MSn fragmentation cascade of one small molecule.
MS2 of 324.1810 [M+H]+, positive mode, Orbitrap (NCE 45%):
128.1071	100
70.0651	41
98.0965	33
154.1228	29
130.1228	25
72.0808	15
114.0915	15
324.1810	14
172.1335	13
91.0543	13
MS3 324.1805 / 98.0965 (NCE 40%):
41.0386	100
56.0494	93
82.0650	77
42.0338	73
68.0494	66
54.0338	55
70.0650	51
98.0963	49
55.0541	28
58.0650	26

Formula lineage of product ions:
C17H26NO5+, minus C11H14O5 gives C6H12N+
{"formula": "C17H25NO5", "smiles": "COC(=O)c1ccc(OCC(O)CN2CC(C)OC(C)C2)cc1"}
